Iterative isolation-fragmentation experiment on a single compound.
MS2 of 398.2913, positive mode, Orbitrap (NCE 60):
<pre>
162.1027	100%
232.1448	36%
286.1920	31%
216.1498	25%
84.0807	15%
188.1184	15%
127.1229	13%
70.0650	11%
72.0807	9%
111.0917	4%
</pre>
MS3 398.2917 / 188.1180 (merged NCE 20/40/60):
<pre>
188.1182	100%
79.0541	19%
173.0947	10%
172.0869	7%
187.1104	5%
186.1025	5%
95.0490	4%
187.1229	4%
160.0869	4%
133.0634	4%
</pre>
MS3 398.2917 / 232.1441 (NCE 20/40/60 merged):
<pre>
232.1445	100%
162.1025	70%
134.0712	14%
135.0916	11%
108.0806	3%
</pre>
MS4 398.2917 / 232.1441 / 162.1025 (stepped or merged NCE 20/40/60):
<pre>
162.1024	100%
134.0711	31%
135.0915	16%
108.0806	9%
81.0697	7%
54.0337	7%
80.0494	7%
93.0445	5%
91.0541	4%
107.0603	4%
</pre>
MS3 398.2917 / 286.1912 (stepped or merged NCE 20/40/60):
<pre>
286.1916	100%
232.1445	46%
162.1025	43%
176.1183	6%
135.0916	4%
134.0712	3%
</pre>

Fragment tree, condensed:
C23H36N5O+, minus C12H22N2O gives C11H14N3+
C23H36N5O+, minus C10H18N2 gives C13H18N3O+, minus C4H6O gives C9H12N3+
C23H36N5O+, minus C6H12N2 gives C17H24N3O+
adduct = [M+H]+
formula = C23H35N5O
smiles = C1CCCc2ncnc(N3CCC(OCC#CCN4CCN(CC)CC4)CC3)c21
